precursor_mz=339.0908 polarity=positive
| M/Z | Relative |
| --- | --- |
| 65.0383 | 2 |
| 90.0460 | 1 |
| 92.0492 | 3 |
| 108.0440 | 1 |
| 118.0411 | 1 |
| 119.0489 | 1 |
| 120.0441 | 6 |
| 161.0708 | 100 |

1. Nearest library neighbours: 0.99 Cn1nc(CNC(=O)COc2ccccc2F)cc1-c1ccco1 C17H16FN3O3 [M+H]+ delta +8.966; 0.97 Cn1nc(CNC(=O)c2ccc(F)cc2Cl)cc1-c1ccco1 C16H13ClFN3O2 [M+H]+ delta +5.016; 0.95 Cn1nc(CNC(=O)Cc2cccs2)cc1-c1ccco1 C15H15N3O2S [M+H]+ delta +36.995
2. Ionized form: [M+H]+
3. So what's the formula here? C17H14N4O2S
4. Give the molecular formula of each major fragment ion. 161.0708 C9H9N2O+
5. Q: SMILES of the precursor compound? Cn1nc(CNC(=O)c2nc3ccccc3s2)cc1-c1ccco1
6. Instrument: Orbitrap ID-X
7. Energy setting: 60% (normalized)
